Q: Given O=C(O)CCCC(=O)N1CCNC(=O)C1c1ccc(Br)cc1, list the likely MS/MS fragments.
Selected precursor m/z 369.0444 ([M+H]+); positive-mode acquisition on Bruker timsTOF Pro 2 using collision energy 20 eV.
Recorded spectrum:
peak_mz      Relative     annotation
--------------------------------------
140.0710     0.36         C7H10NO2+
158.0834     0.03         C7H12NO3+
255.0130     0.31         C10H12BrN2O+
272.1168     0.03         C15H16N2O3+
323.0395     1.00         C14H16BrN2O2+
341.0492     0.04         C14H18BrN2O3+
351.0346     0.91         C15H16BrN2O3+
CCS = 178.8
